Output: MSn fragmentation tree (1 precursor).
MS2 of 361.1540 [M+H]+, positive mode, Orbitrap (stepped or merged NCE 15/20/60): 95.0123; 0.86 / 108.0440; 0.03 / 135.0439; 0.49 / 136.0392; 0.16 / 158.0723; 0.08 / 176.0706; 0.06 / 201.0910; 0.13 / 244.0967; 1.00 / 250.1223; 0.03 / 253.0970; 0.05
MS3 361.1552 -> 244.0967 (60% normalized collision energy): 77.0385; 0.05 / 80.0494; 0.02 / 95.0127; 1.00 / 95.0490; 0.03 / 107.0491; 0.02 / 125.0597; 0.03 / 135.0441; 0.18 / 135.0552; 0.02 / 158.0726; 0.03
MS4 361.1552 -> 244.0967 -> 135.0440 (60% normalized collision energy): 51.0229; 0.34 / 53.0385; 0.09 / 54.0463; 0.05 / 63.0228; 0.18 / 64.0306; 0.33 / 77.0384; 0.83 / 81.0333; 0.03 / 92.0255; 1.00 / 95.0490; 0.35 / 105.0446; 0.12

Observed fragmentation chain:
C22H21N2O3+ -(C8H7N)-> C14H14NO3+
1. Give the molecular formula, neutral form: C22H20N2O3
2. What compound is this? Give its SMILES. COc1ccc(C(CNC(=O)c2ccco2)c2c[nH]c3ccccc23)cc1
3. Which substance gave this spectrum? N-[2-(1H-indol-3-yl)-2-(4-methoxyphenyl)ethyl]furan-2-carboxamide
